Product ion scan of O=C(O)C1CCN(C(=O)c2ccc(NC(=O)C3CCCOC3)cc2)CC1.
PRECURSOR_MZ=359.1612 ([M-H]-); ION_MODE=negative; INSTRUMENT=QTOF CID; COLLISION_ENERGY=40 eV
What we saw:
204.1036:100 315.1715:57 359.1614:27 313.1562:22 128.0722:22 272.1292:11 92.0504:11 203.1189:11
Ion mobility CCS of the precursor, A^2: 207.0
